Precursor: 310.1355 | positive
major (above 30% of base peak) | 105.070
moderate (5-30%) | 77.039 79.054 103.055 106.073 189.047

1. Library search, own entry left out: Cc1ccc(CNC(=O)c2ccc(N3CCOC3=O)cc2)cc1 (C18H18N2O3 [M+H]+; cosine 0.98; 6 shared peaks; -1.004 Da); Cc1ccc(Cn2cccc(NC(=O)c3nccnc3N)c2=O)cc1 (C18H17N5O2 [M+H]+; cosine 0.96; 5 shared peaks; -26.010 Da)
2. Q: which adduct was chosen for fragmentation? [M+H]+
3. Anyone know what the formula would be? C18H16FN3O
4. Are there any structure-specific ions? 77.039 = phenyl
5. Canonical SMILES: Cc1cccc(CNC(=O)c2ccn(-c3ccccc3F)n2)c1
6. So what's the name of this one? 1-(2-fluorophenyl)-N-[(3-methylphenyl)methyl]-1H-pyrazole-3-carboxamide
7. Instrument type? Bruker timsTOF Pro 2
8. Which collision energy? 40 eV
9. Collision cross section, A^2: 177.7
